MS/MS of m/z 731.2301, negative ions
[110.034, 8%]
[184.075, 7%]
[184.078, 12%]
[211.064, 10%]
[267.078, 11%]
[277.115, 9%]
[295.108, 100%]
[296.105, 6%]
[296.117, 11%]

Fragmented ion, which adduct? [2M-H]-. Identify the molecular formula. C18H17F3N2O3. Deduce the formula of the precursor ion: C36H33F6N4O6-. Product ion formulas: 267.078 C15H11N2O3-. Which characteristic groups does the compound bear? amide, alcohol, methoxy, benzene ring, pyridine, pyrrolidine, trifluoromethyl. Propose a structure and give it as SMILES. COc1ccc(-c2cncc(C(=O)N3CCC(O)(C(F)(F)F)C3)c2)cc1. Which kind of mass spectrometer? Bruker timsTOF Pro 2. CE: 60 eV. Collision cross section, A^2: 245.1.
